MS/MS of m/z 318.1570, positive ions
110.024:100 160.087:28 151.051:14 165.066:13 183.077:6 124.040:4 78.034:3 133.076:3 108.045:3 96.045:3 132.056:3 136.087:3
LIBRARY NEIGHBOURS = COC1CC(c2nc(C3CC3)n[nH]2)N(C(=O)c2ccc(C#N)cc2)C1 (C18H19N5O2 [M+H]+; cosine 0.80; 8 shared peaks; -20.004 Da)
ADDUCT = [M+H]+
FORMULA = C15H19N5O3
PRECURSOR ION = C15H20N5O3+
RDBE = 9
SMILES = COC1CC(c2nc(C3CC3)n[nH]2)N(C(=O)c2ncoc2C)C1
NAME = 3-cyclopropyl-5-[(2S,4R)-4-methoxy-1-(5-methyl-1,3-oxazole-4-carbonyl)pyrrolidin-2-yl]-1H-1,2,4-triazole
INSTRUMENT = Bruker timsTOF Pro 2
COLLISION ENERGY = 40 eV
CCS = 174.3
